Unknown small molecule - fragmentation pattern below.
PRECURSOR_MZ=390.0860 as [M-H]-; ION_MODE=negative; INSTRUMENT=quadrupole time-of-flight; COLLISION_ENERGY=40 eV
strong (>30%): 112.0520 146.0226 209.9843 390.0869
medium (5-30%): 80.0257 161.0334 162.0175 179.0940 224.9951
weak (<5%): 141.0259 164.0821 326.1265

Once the [M-H]- adduct is accounted for, M = 390.0860 + 1.0073 = 391.0933 Da.
158 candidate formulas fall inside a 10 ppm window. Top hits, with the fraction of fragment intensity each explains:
C16H20ClF2N3O2S 0.0 ppm, 100%
C11H17F4N5O4S -1.2 ppm, 100%
C14H16F3N5O3S +1.7 ppm, 100%
C11H18ClN9O3S -2.3 ppm, 100%
Tied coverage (C14H16F3N5O3S / C11H17F4N5O4S). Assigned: C14H16F3N5O3S | +1.7 ppm | RDBE 8
Product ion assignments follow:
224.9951 C6H4F3N2O2S-, loss of C8H11N3O
209.9843 C6H3F3NO2S-, loss of C8H12N4O
179.0940 C8H11N4O-, loss of C6H4F3NO2S
146.0226 C6H3F3N-, loss of C8H12N4O3S
112.0520 C4H6N3O-, loss of C10H9F3N2O2S
The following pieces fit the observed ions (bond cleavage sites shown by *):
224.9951 *NS(=O)(=O)c1ccc(C(F)(F)F)nc1
209.9843 *S(=O)(=O)c1ccc(C(F)(F)F)nc1
179.0940 *NC1CCCn2nc(COC)nc21
146.0226 *c1ccc(C(F)(F)F)nc1
Name: N-[2-(methoxymethyl)-5H,6H,7H,8H-[1,2,4]triazolo[1,5-a]pyridin-8-yl]-6-(trifluoromethyl)pyridine-3-sulfonamide; Formula: C14H16F3N5O3S; SMILES: COCc1nc2n(n1)CCCC2NS(=O)(=O)c1ccc(C(F)(F)F)nc1
